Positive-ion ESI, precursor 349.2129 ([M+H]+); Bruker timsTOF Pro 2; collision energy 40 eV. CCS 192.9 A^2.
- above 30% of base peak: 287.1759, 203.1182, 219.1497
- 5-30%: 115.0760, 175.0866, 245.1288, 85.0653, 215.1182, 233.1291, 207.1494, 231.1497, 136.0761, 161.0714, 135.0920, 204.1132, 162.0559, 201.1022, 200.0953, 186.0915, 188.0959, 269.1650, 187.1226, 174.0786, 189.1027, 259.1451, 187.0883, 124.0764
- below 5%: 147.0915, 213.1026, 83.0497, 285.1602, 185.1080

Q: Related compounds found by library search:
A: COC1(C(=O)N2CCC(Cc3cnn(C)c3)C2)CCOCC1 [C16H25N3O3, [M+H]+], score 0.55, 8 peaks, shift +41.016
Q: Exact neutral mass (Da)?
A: 348.2049
Q: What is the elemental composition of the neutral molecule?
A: C19H28N2O4
Q: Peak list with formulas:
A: 287.1759 C17H23N2O2+; 219.1497 C13H19N2O+; 203.1182 C12H15N2O+; 175.0866 C10H11N2O+; 115.0760 C6H11O2+
Q: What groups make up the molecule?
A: amide; methoxy; benzene ring
Q: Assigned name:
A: N-[5-(2,2-dimethylpropanamido)-2-methylphenyl]-4-methoxyoxane-4-carboxamide
Q: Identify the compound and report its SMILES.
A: O(C)C1(C(=O)Nc2cc(NC(=O)C(C)(C)C)ccc2C)CCOCC1
